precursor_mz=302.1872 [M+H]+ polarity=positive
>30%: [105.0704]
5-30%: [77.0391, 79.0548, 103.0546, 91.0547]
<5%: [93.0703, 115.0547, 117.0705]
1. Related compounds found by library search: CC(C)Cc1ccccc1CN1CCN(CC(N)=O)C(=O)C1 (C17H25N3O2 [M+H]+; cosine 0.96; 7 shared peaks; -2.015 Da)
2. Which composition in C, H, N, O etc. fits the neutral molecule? C17H23N3O2
3. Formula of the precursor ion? C17H24N3O2+
4. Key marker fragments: 91.0547 = benzyl/tropylium, 77.0391 = phenyl
5. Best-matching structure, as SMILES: CC(C)c1ccccc1CN1CCC(c2n[nH]c(=O)o2)CC1
6. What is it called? 5-(1-{[2-(propan-2-yl)phenyl]methyl}piperidin-4-yl)-2,3-dihydro-1,3,4-oxadiazol-2-one
7. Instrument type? Bruker timsTOF Pro 2
8. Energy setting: 60 eV
9. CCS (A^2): 177.8
